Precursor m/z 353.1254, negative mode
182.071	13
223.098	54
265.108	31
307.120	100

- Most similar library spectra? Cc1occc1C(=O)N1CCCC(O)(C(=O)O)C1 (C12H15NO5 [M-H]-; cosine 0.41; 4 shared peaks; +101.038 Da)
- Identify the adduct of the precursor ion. [M+HCOO]-
- Candidate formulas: C9H17F5N4O2 (+0.1 ppm), C17H16N4O2 (-0.4 ppm), C10H21F4N2O2P (-1.6 ppm), C12H19F3N4S (-3.4 ppm), C11H22Cl2N6 (-3.6 ppm); 20 CHNOPSFCl formulas within 5 ppm
- Determine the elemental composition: C17H16N4O2
- Predicted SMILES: CC(=O)Nc1cc(NC(C)=O)cc(-c2nc3ccccc3[nH]2)c1
- Instrument: Orbitrap ID-X
- Energy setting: merged NCE 15/20/60
